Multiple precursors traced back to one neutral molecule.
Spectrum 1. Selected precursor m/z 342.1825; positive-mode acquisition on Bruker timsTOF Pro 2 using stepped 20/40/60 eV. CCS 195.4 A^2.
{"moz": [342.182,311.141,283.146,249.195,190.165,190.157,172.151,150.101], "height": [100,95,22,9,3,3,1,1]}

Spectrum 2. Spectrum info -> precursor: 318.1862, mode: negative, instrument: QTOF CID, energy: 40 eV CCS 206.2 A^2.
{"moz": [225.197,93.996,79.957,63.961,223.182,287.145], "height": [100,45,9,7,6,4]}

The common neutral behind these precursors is 319.1933 from 342.1825 as [M+Na]+, 319.1935 from 318.1862 as [M-H]-.
Give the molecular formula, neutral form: C14H29N3O3S. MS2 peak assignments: from the [M-H]- precursor, 225.197 C13H25N2O-; 223.182 C13H23N2O-; 93.996 CH4NO2S-; 79.957 O3S-; 63.961 O2S-. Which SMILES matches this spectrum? CCC(C)(C)C1CCC(NC(=O)CNS(=O)(=O)NC)CC1.
